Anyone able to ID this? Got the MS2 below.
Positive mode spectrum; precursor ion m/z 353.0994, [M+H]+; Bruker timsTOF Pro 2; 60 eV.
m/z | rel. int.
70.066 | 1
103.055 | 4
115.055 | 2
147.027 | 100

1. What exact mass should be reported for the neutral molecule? 352.0915
2. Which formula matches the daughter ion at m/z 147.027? C9H7S+
3. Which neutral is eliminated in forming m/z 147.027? C7H14N2O3S
4. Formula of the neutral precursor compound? C16H20N2O3S2
5. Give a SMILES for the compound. CCNS(=O)(=O)C1CCN(C(=O)Cc2csc3ccccc23)C1
6. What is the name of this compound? 1-[2-(1-benzothiophen-3-yl)acetyl]-N-ethylpyrrolidine-3-sulfonamide
